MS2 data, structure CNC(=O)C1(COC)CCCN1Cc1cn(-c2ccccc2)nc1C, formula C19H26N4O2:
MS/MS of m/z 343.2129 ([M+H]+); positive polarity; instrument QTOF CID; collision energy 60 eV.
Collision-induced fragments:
171.0922:100[C11H11N2+] 130.0656:88 103.0547:79 77.0390:63[C6H5+] 104.0522:26 156.0681:23[C10H8N2+] 144.0812:12 118.0651:9 68.0498:9[C4H6N+] 155.0607:8[C10H7N2+] 119.0609:8[C7H7N2+] 170.0835:6[C11H10N2+] 169.0767:6[C11H9N2+] 143.0610:5[C9H7N2+] 143.0737:5
Ion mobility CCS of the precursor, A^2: 188.7
